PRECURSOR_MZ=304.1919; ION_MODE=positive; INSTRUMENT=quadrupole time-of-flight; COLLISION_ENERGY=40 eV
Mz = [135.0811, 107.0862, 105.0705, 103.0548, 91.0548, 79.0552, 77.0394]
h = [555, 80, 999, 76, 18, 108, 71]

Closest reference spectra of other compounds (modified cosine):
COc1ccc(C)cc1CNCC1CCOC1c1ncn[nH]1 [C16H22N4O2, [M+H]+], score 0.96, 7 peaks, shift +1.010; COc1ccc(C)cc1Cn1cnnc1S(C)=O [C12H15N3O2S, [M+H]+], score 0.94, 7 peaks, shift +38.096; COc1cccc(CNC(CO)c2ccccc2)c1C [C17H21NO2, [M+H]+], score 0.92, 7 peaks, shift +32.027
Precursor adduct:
[M+H]+
Formula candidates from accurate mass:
C18H25NO3 (+3.9 ppm), C16H22FN5 (-4.3 ppm), C13H26ClN5O (+6.7 ppm), C13H23F2N5O (-8.1 ppm), C13H25F4NO2 (+8.2 ppm); 12 CHNOPSFCl formulas within 10 ppm
Write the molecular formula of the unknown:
C18H25NO3
Formula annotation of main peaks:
135.0811 C9H11O+; 107.0862 C8H11+; 105.0705 C8H9+; 103.0548 C8H7+; 79.0552 C6H7+; 77.0394 C6H5+
For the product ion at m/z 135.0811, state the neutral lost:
C9H15NO2
Unsaturation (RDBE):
7
Chemical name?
1-[(2-methoxy-5-methylphenyl)methyl]-octahydro-1H-indole-2-carboxylic acid
What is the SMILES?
COc1ccc(C)cc1CN1C(C(=O)O)CC2CCCCC21
